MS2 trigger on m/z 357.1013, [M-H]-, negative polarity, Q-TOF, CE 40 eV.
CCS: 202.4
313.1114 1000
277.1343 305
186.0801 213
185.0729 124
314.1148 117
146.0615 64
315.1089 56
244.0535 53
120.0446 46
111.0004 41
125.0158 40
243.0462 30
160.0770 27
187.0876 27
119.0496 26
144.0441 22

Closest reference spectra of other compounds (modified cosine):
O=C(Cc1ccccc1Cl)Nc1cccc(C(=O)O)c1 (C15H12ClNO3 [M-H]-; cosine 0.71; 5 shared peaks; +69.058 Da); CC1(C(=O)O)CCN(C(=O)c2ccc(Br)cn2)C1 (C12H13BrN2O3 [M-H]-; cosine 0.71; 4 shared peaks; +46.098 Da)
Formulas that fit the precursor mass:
C16H22O7S (-0.1 ppm), C19H19ClN2O3 (+0.4 ppm), C14H28Cl2N2S2 (+4.1 ppm), C8H18F4N4O7 (-7.2 ppm); 104 CHNOPSFCl formulas within 10 ppm
Formula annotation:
C19H19ClN2O3
Give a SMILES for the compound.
O=C(O)c1ccc(C(=O)N2CCN(Cc3ccccc3Cl)CC2)cc1
